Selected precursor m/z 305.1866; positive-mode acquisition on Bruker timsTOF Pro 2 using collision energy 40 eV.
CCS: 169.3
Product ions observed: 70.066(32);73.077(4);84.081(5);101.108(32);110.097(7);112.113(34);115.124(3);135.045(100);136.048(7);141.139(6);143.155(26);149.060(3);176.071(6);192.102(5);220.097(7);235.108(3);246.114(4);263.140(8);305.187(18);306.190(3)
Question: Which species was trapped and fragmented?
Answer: [M+H]+
Question: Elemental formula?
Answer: C17H24N2O3
Question: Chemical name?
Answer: 3-({methyl[1-(propan-2-yl)pyrrolidin-3-yl]carbamoyl}methyl)benzoic acid
Question: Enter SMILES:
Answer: CC(C)N1CCC(N(C)C(=O)Cc2cccc(C(=O)O)c2)C1
